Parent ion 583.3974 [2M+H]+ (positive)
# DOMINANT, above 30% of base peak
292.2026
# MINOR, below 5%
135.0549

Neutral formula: C16H25N3O2
Anyone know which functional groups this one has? urea, pyridine
Inferred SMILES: CCCN(CC1CCCCO1)C(=O)Nc1ccncc1C
Instrument: Bruker timsTOF Pro 2
CE: 20 eV
CCS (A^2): 264.5
